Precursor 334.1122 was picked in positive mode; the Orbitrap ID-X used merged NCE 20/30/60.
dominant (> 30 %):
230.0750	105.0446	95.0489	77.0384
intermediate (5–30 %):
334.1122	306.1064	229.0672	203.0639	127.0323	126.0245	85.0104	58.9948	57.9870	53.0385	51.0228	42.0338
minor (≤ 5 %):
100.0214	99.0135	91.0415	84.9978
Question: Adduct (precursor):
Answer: [M]+
Question: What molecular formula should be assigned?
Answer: C18H16N5S+
Question: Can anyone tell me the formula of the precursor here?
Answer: C18H16N5S+
Question: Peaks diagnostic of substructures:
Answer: 77.0384 = phenyl
Question: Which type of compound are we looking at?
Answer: Azoles / Tetrazoles
Question: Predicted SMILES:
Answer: Cc1nc(-[n+]2nc(-c3ccccc3)nn2-c2ccccc2)sc1C
Question: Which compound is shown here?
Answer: Thiazolyl Blue cation
